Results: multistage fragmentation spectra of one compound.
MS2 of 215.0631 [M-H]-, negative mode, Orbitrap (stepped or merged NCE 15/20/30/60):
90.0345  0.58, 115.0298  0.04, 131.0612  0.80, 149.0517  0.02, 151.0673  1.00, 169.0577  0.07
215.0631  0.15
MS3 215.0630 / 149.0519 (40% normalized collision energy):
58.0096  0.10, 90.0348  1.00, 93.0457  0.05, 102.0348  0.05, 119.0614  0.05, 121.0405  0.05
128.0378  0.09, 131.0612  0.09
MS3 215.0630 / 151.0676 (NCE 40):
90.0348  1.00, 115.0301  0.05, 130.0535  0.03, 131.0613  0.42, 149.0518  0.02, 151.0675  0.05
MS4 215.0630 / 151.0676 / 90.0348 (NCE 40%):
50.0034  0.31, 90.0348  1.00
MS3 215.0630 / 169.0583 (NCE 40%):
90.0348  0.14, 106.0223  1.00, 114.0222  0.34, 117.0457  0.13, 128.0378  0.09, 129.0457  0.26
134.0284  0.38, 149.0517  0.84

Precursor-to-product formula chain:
C9H9F2N2O2-, minus CH3FO2 gives C8H6FN2-
C9H9F2N2O2-, minus CHFO2 gives C8H8FN2-, minus C2H4FN gives C6H4N-
C9H9F2N2O2-, minus CH2O2 gives C8H7F2N2-
- Formula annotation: C9H10F2N2O2
- Putative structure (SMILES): O=C(O)Cn1nc(C(F)F)c2c1CCC2
